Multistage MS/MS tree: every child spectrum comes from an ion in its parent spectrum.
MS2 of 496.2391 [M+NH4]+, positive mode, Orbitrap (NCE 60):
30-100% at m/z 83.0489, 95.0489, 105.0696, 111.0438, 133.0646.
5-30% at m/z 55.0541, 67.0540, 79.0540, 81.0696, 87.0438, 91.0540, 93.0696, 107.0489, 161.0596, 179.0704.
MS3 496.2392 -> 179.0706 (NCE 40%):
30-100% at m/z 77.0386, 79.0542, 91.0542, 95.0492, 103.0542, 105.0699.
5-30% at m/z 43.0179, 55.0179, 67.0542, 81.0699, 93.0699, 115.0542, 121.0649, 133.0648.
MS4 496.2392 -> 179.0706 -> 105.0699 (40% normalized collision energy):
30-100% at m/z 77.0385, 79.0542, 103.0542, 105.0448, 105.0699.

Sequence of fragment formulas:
C21H38NO12+ -(C11H27NO9)-> C10H11O3+ -(C2H2O3)-> C8H9+
1. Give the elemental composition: C21H34O12
2. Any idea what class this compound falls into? Terpene glycosides
3. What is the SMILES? CC(C)CC(=O)OC1OC=C(COC2OC(CO)C(O)C(O)C2O)C2CC(O)C(O)(CO)C12
4. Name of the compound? Kanokoside B
